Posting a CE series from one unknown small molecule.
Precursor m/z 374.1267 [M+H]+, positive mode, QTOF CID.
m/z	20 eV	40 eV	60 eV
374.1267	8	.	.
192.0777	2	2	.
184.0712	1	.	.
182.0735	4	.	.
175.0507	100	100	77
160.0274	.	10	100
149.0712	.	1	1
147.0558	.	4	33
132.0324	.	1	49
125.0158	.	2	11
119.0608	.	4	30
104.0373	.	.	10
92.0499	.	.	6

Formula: C19H20ClN3O3
Smiles: COc1cccc2c(C(=O)NC(C)(CO)Cc3ccc(Cl)cc3)cnn12
